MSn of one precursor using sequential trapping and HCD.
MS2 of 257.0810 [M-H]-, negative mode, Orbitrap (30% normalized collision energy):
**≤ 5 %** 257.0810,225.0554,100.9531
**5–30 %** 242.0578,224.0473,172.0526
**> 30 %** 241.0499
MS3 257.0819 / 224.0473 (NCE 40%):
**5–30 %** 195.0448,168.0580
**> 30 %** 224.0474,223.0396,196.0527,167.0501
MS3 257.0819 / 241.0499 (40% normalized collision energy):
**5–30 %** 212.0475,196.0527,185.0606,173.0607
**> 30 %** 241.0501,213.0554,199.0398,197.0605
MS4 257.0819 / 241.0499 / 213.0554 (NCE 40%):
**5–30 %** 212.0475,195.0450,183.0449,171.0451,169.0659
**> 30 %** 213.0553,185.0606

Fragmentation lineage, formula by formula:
C15H13O4-, minus CH5O gives C14H8O3-
C15H13O4-, minus CH4 gives C14H9O4-, minus CO gives C13H9O3-
Formula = C15H14O4
Class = Phenylpropanoids and polyketides > Stilbenes
Np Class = Shikimates and Phenylpropanoids > Stilbenoids
Name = Rhapontigenin
Smiles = COc1ccc(C=Cc2cc(O)cc(O)c2)cc1O
